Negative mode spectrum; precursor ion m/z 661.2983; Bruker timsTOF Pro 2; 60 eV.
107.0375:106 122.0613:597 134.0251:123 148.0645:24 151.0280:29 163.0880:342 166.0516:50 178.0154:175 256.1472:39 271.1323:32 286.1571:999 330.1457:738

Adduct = [2M-H]-
Formula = C17H21N3O4
Fragments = 330.1457 C17H20N3O4-, 286.1571 C16H20N3O2-, 122.0613 C7H8NO-
Groups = carboxylic acid, amide, methoxy, benzene ring, pyrazole
Smiles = COc1cc(NC(=O)CCc2c(C)nn(C)c2C)ccc1C(=O)O
